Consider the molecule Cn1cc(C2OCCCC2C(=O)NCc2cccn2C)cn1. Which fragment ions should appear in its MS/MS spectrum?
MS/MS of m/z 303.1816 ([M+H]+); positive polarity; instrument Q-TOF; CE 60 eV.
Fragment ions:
107.074|2; 106.067|2; 94.066|100; 93.058|13; 82.064|2; 77.039|6
